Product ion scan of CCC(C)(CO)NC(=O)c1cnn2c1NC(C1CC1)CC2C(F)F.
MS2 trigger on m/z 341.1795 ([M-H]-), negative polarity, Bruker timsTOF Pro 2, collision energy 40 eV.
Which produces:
major (> 30 %): 134.072 [C7H8N3-],263.151 [C13H19N4O2-]. moderate (5–30 %): 132.057 [C7H6N3-],159.068 [C8H7N4-],172.088 [C10H10N3-],177.079,192.094 [C10H11FN3-],212.101 [C10H12F2N3-],215.130 [C12H15N4-],245.140 [C13H17N4O-],261.136 [C13H17N4O2-],341.178 [C16H23F2N4O2-]. minor (≤ 5 %): 118.041 [C6H4N3-],301.168 [C16H21N4O2-],321.171 [C16H22FN4O2-],339.163.
